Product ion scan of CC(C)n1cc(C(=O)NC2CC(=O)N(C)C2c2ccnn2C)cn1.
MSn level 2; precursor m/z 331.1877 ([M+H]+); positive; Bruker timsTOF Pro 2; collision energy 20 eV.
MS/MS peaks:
[137.071, 1.00]
[178.098, 0.52]
[331.188, 0.44]
[300.147, 0.24]
[249.135, 0.22]
[154.099, 0.13]
[95.024, 0.09]
CCS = 189.7
